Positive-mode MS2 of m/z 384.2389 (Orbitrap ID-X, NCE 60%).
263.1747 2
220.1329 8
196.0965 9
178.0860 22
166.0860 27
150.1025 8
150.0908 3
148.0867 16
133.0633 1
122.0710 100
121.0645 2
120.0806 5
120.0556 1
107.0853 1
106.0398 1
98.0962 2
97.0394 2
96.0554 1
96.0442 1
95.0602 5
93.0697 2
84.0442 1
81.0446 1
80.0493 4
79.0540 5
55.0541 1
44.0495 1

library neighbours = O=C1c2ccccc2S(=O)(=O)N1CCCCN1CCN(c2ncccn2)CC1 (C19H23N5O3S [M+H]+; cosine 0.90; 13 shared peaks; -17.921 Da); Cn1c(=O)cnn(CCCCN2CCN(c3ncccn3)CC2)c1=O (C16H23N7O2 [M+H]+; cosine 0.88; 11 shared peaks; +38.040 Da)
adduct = [M+H]+
neutral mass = 383.2321
formula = C21H29N5O2
class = Diazinanes / Piperazines
groups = imide, tertiary amine, piperazine, pyrimidine
name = Tandospirone
smiles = O=C1C2C3CCC(C3)C2C(=O)N1CCCCN1CCN(c2ncccn2)CC1
